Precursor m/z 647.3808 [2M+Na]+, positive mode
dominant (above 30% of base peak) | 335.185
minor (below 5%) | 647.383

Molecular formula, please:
C18H24N4O
Formula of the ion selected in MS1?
C36H48N8NaO2+
Give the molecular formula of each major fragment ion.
335.185 C18H24N4NaO+
Which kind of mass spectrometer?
Bruker timsTOF Pro 2
Collision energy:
20 eV
Collision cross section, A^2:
250.8
